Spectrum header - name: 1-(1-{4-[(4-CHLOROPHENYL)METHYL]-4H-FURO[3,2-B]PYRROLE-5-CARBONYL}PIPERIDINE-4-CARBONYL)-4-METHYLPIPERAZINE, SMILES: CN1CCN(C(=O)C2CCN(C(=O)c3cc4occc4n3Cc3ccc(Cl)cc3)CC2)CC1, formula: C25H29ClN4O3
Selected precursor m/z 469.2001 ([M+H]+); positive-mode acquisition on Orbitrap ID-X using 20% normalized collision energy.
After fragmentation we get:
469.2005	20
258.0317	66
256.1656	2
238.1552	100
212.1760	6
210.1603	2
194.1654	4
